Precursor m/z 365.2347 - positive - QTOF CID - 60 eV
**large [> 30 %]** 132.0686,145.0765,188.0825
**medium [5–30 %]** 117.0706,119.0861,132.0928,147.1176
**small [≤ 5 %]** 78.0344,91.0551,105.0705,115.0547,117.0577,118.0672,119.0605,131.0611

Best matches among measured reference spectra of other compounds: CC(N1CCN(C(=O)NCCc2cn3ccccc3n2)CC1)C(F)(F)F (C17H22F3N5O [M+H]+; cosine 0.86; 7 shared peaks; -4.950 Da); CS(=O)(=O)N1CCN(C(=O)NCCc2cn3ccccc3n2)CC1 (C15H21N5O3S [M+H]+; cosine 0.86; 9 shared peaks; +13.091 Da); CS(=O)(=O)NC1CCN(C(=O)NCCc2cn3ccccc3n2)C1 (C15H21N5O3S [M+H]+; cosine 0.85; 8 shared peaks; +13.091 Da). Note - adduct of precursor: [M+H]+. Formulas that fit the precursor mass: C22H28N4O (+3.1 ppm), C12H26F2N10O (+4.2 ppm), C14H32N6O3S (+4.8 ppm), C19H32N4OS (-6.2 ppm), C19H34F2O2S (+7.3 ppm); 28 CHNOPSFCl formulas within 10 ppm. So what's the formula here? C22H28N4O. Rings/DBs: 11. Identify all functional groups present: urea, benzene ring, pyridine, imidazole. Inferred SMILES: c12ccccn1cc(CCNC(=O)N(C)Cc1ccc(C(C)(C)C)cc1)n2.
